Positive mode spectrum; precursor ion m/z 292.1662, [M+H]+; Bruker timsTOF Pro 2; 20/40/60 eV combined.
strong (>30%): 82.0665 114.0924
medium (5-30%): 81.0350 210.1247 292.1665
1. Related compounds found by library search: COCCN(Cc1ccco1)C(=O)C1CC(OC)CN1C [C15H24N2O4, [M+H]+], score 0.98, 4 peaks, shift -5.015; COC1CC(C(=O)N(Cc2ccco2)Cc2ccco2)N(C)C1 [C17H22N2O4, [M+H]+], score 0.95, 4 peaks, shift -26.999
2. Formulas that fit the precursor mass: C8H21N9OS (-0.2 ppm), C15H21N3O3 (+2.2 ppm), C13H26NO4P (-3.5 ppm), C8H18FN9O2 (+7.5 ppm); 14 CHNOPSFCl formulas within 10 ppm
3. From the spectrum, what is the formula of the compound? C15H21N3O3
4. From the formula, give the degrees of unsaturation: 7
5. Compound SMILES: COC1CC(C(=O)N(CCC#N)Cc2ccco2)N(C)C1
